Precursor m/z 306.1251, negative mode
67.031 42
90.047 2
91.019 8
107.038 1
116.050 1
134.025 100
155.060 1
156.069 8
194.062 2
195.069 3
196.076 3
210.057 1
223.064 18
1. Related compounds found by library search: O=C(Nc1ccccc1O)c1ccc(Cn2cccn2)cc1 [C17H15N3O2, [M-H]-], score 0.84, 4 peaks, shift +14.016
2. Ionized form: [M-H]-
3. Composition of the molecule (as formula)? C18H17N3O2
4. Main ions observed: 223.064 C14H9NO2-; 134.025 C7H4NO2-; 67.031 C3H3N2-
5. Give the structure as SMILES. COc1cccc(NC(=O)c2ccc(Cn3ccnc3)cc2)c1
6. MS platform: Bruker timsTOF Pro 2
7. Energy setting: 60 eV
8. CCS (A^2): 182.8
